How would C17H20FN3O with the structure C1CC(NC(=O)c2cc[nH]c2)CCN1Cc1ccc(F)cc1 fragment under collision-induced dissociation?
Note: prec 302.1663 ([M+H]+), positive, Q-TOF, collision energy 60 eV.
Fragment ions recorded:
#1 66.035 [3]
#2 83.030 [14]
#3 94.029 [64]
#4 109.045 [100]
